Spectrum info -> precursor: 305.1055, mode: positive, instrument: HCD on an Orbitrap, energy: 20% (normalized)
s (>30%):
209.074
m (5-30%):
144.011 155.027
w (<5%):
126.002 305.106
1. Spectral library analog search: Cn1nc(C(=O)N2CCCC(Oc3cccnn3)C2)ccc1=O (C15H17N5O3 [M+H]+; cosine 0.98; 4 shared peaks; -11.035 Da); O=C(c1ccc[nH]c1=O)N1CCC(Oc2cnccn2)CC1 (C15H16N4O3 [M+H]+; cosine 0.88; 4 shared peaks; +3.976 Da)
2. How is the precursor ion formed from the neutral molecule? [M+H]+
3. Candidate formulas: C11H14F2N4O4 (-0.3 ppm), C16H17ClN2O2 (+1.2 ppm), C14H16N4O2S (-3.9 ppm), C8H15F3N4O5 (-4.0 ppm); 25 CHNOPSFCl formulas within 5 ppm
4. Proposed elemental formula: C14H16N4O2S
5. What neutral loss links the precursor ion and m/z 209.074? C4H4N2O
6. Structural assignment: Cc1nc(C(=O)N2CCCC(Oc3cnccn3)C2)cs1
